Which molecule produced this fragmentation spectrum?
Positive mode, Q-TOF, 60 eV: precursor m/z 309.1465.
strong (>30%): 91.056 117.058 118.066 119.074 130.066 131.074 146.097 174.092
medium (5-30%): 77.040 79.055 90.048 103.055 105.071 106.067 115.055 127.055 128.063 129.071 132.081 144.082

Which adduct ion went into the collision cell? [M+H]+. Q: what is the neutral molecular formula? C16H16N6O. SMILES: O=C1CCCN1c1cccc(CNc2ncnc3[nH]ncc23)c1. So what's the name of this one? 1-{3-[({1H-pyrazolo[3,4-d]pyrimidin-4-yl}amino)methyl]phenyl}pyrrolidin-2-one.
